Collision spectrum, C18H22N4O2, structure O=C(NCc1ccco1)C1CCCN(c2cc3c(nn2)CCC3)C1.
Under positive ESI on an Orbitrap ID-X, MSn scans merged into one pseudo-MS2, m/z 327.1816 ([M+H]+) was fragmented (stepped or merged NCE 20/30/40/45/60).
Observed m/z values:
strong (>30%): 67.0541 [C5H7+] 137.0709 [C7H9N2O+] 230.1289 [C13H16N3O+] 327.1817 [C18H23N4O2+]
medium (5-30%): 53.0385 [C4H5+] 65.0385 [C5H5+] 81.0332 [C5H5O+] 92.0494 [C6H6N+] 94.0650 [C6H8N+] 160.0869 [C9H10N3+] 174.1026 [C10H12N3+] 202.1339 [C12H16N3+]
weak (<5%): 42.0339 [C2H4N+] 148.0868 [C8H10N3+] 172.0869 [C10H10N3+] 212.1183 [C13H14N3+]
